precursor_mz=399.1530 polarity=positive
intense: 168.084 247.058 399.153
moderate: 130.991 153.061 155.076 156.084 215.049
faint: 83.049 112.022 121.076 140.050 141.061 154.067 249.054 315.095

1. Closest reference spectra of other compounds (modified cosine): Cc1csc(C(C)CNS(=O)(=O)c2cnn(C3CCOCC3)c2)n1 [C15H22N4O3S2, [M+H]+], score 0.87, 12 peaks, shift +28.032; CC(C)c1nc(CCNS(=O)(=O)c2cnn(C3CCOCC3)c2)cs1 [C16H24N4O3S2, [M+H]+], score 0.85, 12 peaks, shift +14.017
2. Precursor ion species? [M+H]+
3. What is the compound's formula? C17H26N4O3S2
4. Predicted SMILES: CC(C)(C)c1csc(CCNS(=O)(=O)c2cnn(C3CCOCC3)c2)n1
5. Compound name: N-[2-(4-tert-butyl-1,3-thiazol-2-yl)ethyl]-1-(oxan-4-yl)-1H-pyrazole-4-sulfonamide
6. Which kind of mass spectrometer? Bruker timsTOF Pro 2
7. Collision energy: stepped 20/40/60 eV
8. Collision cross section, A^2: 198.9
